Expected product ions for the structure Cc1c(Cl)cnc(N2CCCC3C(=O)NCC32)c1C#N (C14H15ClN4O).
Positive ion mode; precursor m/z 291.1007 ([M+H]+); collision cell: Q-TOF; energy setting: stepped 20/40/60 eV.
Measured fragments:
{"mz": [291.1011,192.0331,180.0329,151.0057,124.0761,234.0805,220.0647,246.0796,218.0482,96.0445,82.0292], "intensity": [100,12,9,6,6,5,4,4,4,4,3], "assignment": ["C14H16ClN4O+","C9H7ClN3+","C8H7ClN3+","C7H4ClN2+","C7H10NO+","C12H13ClN3+","C11H11ClN3+","C13H13ClN3+","C11H9ClN3+","C5H6NO+","C4H4NO+"]}
